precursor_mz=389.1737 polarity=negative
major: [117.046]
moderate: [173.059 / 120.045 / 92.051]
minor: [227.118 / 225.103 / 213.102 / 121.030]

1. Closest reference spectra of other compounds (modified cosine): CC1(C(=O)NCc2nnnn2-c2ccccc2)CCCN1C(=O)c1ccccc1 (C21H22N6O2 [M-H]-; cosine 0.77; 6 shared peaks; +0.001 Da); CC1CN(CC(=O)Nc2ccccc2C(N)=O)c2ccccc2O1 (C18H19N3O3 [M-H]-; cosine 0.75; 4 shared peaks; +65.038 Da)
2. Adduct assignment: [M-H]-
3. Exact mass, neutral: 390.1804
4. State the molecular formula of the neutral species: C21H22N6O2
5. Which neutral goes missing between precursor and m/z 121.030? C14H16N6
6. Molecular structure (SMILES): O=C(NCc1nnnn1-c1ccccc1)C1CCCCN1C(=O)c1ccccc1
7. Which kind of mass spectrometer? Bruker timsTOF Pro 2
8. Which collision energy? 40 eV
9. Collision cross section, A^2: 191.1
